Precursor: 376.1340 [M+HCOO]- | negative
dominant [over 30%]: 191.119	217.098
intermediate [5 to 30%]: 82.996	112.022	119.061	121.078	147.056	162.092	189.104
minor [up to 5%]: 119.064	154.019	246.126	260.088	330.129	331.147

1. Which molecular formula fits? C17H21N3O2S
2. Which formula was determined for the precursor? C18H22N3O4S-
3. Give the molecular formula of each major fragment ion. 217.098 C12H13N2O2-, 191.119 C11H15N2O-, 147.056 C8H7N2O-, 121.078 C7H9N2-, 82.996 C4H3S-
4. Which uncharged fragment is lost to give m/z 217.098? C6H9NO2S
5. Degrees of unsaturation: 9
6. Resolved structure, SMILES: CCCC(=O)Nc1cccc(CNC(=O)NCc2cccs2)c1
7. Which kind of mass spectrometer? Bruker timsTOF Pro 2
8. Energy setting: 40 eV
9. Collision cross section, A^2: 192.4
